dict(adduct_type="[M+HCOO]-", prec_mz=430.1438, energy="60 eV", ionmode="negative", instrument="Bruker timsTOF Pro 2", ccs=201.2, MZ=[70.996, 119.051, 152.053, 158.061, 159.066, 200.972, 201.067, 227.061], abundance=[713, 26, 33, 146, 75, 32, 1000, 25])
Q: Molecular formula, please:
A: C20H23N3O3S
Q: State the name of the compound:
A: (3S)-2-[4-methyl-2-(oxan-3-yl)-1,3-thiazole-5-carbonyl]-1,2,3,4-tetrahydroisoquinoline-3-carboxamide
Q: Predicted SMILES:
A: Cc1nc(C2CCCOC2)sc1C(=O)N1Cc2ccccc2CC1C(N)=O
